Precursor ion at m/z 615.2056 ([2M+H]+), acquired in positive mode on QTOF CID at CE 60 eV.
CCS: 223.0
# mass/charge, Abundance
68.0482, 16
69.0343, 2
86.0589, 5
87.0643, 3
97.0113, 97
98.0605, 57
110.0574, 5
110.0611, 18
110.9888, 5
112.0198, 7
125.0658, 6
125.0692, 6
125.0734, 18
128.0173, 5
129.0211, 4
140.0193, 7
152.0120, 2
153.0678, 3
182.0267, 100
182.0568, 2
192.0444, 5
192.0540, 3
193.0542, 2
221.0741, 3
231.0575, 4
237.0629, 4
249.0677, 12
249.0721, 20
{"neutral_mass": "307.0991", "formula": "C14H17N3O3S", "smiles": "CC(=O)NCc1ccc(C(=O)NCc2c(C)noc2C)s1"}
